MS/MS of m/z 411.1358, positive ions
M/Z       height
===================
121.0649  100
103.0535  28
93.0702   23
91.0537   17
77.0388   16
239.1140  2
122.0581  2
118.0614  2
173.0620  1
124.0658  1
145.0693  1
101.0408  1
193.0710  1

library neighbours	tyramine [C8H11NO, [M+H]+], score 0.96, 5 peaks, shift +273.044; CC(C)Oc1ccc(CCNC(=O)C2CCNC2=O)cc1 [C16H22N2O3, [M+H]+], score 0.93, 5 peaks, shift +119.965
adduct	[M+Na]+
formula	C20H24N2O4S
fragments	121.0649 C8H9O+, 103.0535 C8H7+, 93.0702 C7H9+
smiles	CC(C)Oc1ccc(C(C)NS(=O)(=O)c2ccc3c(c2)C(=O)NCC3)cc1
instrument	Bruker timsTOF Pro 2
collision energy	60 eV
ccs	195.3
